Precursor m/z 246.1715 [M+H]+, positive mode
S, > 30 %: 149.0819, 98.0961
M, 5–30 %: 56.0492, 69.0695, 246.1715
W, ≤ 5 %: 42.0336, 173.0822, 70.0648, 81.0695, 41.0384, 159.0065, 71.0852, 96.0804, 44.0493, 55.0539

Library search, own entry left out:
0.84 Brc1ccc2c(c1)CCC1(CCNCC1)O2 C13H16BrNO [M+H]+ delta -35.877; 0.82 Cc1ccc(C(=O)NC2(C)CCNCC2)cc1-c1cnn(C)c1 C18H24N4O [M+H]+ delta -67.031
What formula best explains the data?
C13H19N5
Major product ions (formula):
173.0822 C9H9N4+; 149.0819 C7H9N4+; 98.0961 C6H12N+; 70.0648 C4H8N+; 69.0695 C5H9+; 56.0492 C3H6N+; 42.0336 C2H4N+
Number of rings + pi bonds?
7
Molecular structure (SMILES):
C1NCCC(C)C1N(C)c1ncnc2[nH]ccc12
Instrument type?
Orbitrap ID-X
Which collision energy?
NCE 45%
